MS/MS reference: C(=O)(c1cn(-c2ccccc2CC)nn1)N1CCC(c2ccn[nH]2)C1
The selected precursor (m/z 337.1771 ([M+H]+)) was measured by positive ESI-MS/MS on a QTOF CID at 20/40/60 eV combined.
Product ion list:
Peak m/z | Rel. Int. | ion
--- | --- | ---
121.077 | 27 | C7H9N2+
129.058 | 14 | 
136.088 | 21 | C7H10N3+
138.103 | 32 | C7H12N3+
159.069 | 36 | 
172.077 | 100 | 
174.092 | 48 | 
281.177 | 16 | 
